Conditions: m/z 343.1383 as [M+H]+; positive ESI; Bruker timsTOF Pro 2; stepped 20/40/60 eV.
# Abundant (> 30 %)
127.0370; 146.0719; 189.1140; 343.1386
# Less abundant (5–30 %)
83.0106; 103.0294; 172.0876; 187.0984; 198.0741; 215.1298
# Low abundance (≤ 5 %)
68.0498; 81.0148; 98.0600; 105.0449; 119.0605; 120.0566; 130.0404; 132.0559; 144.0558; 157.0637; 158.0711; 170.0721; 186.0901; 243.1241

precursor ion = C15H18F3N4O2+
formula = C15H17F3N4O2
smiles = CC(OCC(F)(F)F)C(=O)N1CCN(c2ccc(C#N)cn2)CC1
